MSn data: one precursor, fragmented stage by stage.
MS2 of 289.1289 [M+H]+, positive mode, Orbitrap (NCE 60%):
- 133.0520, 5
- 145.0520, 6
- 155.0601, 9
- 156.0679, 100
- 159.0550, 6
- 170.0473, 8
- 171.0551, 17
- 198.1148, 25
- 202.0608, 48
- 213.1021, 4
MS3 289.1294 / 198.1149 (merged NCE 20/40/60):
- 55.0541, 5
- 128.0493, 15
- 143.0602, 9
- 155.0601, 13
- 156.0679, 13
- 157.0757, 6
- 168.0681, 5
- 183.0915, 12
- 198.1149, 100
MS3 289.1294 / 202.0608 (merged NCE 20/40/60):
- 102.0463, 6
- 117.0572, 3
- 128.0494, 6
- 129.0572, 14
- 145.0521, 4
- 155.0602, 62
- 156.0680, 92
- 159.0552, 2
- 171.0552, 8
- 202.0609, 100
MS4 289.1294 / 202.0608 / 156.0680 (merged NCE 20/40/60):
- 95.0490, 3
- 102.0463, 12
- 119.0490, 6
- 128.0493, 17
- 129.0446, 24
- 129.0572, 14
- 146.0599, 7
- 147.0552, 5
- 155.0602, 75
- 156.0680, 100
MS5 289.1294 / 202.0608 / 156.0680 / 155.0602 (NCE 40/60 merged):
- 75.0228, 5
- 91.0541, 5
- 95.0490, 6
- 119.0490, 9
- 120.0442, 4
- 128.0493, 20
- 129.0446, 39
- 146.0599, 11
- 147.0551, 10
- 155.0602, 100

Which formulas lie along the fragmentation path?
C14H17N4O3+, minus CH3N2O3 gives C13H14N2+
C14H17N4O3+, minus C4H9NO gives C10H8N3O2+, minus NO2 gives C10H8N2+, minus H gives C10H7N2+
{"formula": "C14H16N4O3", "smiles": "CC(C)(CNc1ccnc2c([N+](=O)[O-])cccc12)C(N)=O"}
